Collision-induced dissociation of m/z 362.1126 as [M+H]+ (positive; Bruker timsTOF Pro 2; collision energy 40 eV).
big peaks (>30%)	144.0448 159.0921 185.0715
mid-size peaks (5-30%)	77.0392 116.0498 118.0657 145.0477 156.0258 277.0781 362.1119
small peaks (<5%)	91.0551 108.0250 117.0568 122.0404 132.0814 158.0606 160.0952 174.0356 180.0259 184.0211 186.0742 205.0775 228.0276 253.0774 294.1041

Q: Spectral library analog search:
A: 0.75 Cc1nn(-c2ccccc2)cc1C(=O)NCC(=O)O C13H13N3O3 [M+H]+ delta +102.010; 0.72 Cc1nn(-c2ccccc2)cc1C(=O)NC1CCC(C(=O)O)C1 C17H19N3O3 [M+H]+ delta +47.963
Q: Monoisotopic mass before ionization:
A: 361.1038
Q: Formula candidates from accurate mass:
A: C18H17F2N3OS (-2.0 ppm), C13H20N3O7P (+4.0 ppm), C14H20ClF4NO3 (-4.0 ppm), C18H14F3N3O2 (+4.2 ppm); 100 CHNOPSFCl formulas within 10 ppm
Q: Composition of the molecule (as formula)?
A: C18H14F3N3O2
Q: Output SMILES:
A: Cc1nn(-c2ccccc2)cc1C(=O)Nc1ccc(F)cc1OC(F)F
